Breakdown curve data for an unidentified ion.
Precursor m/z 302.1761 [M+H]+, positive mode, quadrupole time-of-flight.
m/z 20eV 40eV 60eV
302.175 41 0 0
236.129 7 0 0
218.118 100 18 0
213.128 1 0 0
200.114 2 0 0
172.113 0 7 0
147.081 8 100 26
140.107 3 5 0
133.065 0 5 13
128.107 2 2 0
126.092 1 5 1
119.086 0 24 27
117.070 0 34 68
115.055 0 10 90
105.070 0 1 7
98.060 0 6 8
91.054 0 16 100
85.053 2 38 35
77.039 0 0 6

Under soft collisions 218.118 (C13H16NO2+) leads; under hard collisions 91.054 (C7H7+) leads.
FRAGMENTS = 218.118 C13H16NO2+, 147.081 C10H11O+, 133.065 C9H9O+, 119.086 C9H11+, 117.070 C9H9+, 115.055 C9H7+, 91.054 C7H7+, 85.053 C4H7NO+
FORMULA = C18H23NO3
SMILES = O=C(COc1ccc2c(c1)CCC2)N1CCOCC12CCC2
